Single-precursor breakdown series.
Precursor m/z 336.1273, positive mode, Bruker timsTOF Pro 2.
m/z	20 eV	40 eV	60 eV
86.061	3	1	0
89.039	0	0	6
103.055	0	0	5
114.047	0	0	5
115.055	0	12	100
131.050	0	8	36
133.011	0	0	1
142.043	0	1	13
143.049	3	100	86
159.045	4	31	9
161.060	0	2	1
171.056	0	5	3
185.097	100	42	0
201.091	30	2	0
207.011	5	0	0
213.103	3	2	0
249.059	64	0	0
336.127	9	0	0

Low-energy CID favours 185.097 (C13H13O+), whereas high-energy CID favours 115.055 (C9H7+).
1. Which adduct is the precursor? [M+H]+
2. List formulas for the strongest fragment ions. 249.059 C13H13O3S+, 185.097 C13H13O+, 143.049 C10H7O+, 142.043 C10H6O+, 115.055 C9H7+
3. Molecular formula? C17H21NO4S
4. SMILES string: CCCOc1ccc2cc(S(=O)(=O)N3CCOCC3)ccc2c1
